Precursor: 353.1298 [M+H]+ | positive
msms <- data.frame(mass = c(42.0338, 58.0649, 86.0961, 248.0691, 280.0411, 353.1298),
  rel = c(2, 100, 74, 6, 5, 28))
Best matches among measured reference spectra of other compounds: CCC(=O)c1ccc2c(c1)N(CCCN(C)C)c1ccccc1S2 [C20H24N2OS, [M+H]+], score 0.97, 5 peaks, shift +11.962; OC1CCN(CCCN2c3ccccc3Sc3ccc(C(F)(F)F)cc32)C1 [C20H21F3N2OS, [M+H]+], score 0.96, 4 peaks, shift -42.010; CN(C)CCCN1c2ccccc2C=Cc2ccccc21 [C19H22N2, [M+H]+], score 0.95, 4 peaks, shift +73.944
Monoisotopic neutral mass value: 352.1221
Formulas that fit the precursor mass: C14H22ClF5O2 (-0.9 ppm), C17H22Cl2N4 (+1.1 ppm), C18H19F3N2S (+1.2 ppm), C10H23F3N4O2S2 (+3.0 ppm); 45 CHNOPSFCl formulas within 5 ppm
Based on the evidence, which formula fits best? C18H19F3N2S
Precursor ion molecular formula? C18H20F3N2S+
Annotate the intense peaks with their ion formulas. 280.0411 C14H9F3NS+; 248.0691 C14H9F3N+; 86.0961 C5H12N+; 58.0649 C3H8N+
Identify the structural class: Phenothiazines
Notes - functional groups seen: tertiary amine; aniline nitrogen; benzene ring; trifluoromethyl
SMILES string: c1cccc2c1Sc1ccc(C(F)(F)F)cc1N2CCCN(C)C
What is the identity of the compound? triflupromazine
Instrument: Orbitrap ID-X
Which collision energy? stepped or merged NCE 20/30/45/60
